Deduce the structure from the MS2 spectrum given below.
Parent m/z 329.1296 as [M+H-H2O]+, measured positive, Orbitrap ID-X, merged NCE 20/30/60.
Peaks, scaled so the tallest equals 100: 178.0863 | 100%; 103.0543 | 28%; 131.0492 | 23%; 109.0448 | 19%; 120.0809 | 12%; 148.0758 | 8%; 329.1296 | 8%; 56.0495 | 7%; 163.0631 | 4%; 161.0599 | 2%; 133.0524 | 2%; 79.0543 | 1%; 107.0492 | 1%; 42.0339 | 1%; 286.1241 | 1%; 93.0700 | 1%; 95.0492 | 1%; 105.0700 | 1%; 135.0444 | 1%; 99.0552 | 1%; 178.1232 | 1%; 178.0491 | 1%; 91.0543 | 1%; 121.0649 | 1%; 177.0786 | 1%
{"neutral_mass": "346.1329", "precursor_ion": "C18H18FN2O3+", "fragments": "178.0863 C10H12NO2+, 131.0492 C9H7O+, 120.0809 C8H10N+, 109.0448 C7H6F+, 103.0543 C8H7+", "diagnostic_ions": "109.0448 = fluorobenzyl", "formula": "C18H19FN2O4", "rdbe": "10", "groups": "alcohol; urea; benzene ring; aryl fluoride", "smiles": "c12ccc(C(C)(O)CNC(=O)NCc3ccc(F)cc3)cc1OCO2"}
